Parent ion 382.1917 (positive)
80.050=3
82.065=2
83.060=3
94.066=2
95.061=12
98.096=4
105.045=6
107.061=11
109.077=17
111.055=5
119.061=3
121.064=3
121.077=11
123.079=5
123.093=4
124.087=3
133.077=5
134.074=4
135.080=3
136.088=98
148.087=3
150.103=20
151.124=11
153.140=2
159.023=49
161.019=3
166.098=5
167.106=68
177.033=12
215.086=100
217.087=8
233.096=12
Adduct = [M+H]+
Formula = C17H27N5O3S
Fragments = 150.103 C8H12N3+; 136.088 C7H10N3+; 109.077 C6H9N2+
Smiles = c1(C2CN(S(=O)(=O)c3c(C)nn(CC(C)C)c3C)CCO2)cnn(C)c1
Instrument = Bruker timsTOF Pro 2
Collision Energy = 40 eV
Ccs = 193.8
